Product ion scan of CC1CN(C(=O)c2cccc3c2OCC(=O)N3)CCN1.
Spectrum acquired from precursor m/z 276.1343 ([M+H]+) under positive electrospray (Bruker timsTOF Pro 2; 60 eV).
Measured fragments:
less abundant (5–30 %): [77.0390 [C6H5+] 92.0500 [C6H6N+] 93.0341 [C6H5O+] 105.0341 [C7H5O+] 118.0296 [C7H4NO+] 120.0453 [C7H6NO+] 146.0243 [C8H4NO2+] 176.0349 [C9H6NO3+]]
abundant (> 30 %): [78.0348 [C5H4N+] 106.0298 [C6H4NO+] 107.0132 148.0402 [C8H6NO2+]]
Ion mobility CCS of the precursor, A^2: 165.0
